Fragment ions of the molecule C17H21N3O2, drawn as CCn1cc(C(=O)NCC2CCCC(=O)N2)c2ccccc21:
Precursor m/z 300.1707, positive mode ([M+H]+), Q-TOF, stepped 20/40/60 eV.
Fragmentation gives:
89.039   0.04
116.050   0.13 = C8H6N+
129.058   0.03 = C9H7N+
144.045   0.18 = C9H6NO+
144.081   0.02 = C10H10N+
157.053   0.02 = C10H7NO+
172.077   1.00 = C11H10NO+
CCS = 175.6
